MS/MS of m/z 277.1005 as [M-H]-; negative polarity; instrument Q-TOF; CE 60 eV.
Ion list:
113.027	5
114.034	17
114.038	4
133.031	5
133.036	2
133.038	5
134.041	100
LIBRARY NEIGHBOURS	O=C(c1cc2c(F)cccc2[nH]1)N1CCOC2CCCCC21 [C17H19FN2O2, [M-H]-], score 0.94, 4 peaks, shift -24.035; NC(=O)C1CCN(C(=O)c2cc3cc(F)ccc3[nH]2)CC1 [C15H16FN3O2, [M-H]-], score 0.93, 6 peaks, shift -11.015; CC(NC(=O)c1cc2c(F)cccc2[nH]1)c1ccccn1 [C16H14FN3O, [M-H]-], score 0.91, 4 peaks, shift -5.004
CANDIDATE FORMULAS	C7H15FN8OS (+1.5 ppm), C14H15FN2O3 (+4.0 ppm), C12H17F3N2S (+4.8 ppm), C7H12F2N8O2 (+9.5 ppm); 30 CHNOPSFCl formulas within 10 ppm
FORMULA	C14H15FN2O3
PRECURSOR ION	C14H14FN2O3-
FRAGMENTS	113.027 C8H3N-
SMILES	O=C(c1cc2cc(F)ccc2[nH]1)N1CCOC(CO)C1
NAME	[4-(5-fluoro-1H-indole-2-carbonyl)morpholin-2-yl]methanol
